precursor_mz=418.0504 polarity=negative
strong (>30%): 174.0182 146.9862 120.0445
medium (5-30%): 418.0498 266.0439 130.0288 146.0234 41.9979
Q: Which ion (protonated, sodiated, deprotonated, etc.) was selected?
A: [M-H]-
Q: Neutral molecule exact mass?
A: 419.0592
Q: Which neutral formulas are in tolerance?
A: C13H9N9O8 (+0.6 ppm), C13H17N5O7S2 (+1.8 ppm), C10H15F6N3O6S (-2.1 ppm), C18H11F6NO4 (-3.7 ppm); 131 CHNOPSFCl formulas within 5 ppm
Q: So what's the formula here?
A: C18H11F6NO4
Q: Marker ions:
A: 41.9979 = cyanate
Q: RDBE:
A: 11
Q: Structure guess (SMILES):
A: c12ccc(NC(=O)c3ccc(OC(F)(F)C(F)C(F)(F)F)cc3)cc1COC2=O
Q: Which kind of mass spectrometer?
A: Orbitrap ID-X
Q: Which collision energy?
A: 45% (normalized)
